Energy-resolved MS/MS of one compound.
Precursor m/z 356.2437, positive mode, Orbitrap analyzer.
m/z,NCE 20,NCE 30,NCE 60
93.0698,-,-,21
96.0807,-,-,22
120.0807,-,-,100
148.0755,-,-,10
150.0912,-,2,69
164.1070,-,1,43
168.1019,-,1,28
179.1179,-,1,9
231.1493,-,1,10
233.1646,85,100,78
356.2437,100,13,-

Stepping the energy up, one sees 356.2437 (C20H30N5O+) lose its lead to 120.0807 (C8H10N+).
ADDUCT	[M+H]+
FORMULA	C20H29N5O
SMILES	COc1c(C)cnc(CN2CCCC(N(C)c3ncc(C)cn3)C2)c1C
